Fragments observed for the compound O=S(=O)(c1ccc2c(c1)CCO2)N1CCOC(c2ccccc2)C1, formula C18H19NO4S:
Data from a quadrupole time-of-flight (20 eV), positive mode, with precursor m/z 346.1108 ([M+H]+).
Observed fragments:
strong (>30%): 146.0972 [C10H12N+] 163.0999 [C10H13NO+] 183.0118 [C8H7O3S+] 346.1111 [C18H20NO4S+]
medium (5-30%): 119.0497 [C8H7O+] 129.0701 [C10H9+] 132.0811 [C9H10N+] 167.0165 [C8H7O2S+]
CCS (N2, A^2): 178.9
